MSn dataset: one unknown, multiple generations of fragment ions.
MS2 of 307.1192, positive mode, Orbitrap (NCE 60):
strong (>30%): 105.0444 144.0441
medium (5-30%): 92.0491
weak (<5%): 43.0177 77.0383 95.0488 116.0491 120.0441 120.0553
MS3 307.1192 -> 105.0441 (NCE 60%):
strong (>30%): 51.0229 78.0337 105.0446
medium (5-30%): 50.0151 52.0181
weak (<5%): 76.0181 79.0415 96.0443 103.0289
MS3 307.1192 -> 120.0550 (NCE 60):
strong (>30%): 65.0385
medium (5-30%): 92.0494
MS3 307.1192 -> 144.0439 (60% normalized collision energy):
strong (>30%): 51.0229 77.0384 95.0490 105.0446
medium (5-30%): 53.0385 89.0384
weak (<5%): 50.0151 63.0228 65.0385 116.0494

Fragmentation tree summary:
C17H15N4O2+ -(C11H10N2O2)-> C6H5N2+
C17H15N4O2+ -(C11H9NO2)-> C6H6N3+
C17H15N4O2+ -(C8H9N3O)-> C9H6NO+
Adduct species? [M+H]+
Neutral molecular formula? C17H14N4O2
Proposed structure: Cc1onc(-c2ccccc2)c1C(=O)NN=Cc1ccncc1
